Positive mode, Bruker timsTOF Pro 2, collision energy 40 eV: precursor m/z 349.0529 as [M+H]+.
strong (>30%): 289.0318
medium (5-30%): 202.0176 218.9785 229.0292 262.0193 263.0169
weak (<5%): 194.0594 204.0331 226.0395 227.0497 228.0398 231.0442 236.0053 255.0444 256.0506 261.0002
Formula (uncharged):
C15H13ClN4O2S
Annotated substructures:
ester, methoxy, thioether, benzene ring, pyrazole, pyrimidine, aryl chloride
Structure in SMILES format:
COC(=O)C(C)Sc1ncnc2c1cnn2-c1ccc(Cl)cc1
